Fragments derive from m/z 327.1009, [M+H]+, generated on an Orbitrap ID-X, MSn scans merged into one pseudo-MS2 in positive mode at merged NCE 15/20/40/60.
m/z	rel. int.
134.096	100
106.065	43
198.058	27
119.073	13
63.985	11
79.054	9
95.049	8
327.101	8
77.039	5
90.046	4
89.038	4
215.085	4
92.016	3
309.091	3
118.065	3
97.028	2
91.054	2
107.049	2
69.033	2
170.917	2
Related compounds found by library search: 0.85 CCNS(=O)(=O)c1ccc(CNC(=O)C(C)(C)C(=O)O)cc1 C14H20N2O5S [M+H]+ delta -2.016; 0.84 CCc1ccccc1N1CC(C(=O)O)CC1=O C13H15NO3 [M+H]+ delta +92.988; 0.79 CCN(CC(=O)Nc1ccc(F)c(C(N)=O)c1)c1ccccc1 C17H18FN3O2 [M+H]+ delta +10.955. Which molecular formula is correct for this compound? C14H18N2O5S. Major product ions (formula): 198.058 C9H12NO2S+; 106.065 C7H8N+; 79.054 C6H7+; 77.039 C6H5+; 63.985 H2NOS+. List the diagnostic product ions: 77.039 = phenyl. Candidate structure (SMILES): CCNS(=O)(=O)c1ccc(CNC(=O)C2(C(=O)O)CC2)cc1. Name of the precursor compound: 1-({[4-(ethylsulfamoyl)phenyl]methyl}carbamoyl)cyclopropane-1-carboxylic acid.
